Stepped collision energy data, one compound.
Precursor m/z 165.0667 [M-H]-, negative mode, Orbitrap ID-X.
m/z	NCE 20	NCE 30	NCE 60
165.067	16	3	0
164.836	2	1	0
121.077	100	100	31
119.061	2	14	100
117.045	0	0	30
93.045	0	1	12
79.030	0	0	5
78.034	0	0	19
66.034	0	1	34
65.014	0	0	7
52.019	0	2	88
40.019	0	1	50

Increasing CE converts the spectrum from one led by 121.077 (C7H9N2-) to one led by 119.061 (C7H7N2-).
Q: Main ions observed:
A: 121.077 C7H9N2-, 119.061 C7H7N2-, 117.045 C7H5N2-, 93.045 C5H5N2-, 78.034 C5H4N-
Q: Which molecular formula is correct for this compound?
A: C8H10N2O2
Q: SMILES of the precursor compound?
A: O=C(O)c1n[nH]c2c1CCCC2
Q: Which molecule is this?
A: 4,5,6,7-Tetrahydro-1H-indazole-3-carboxylic acid
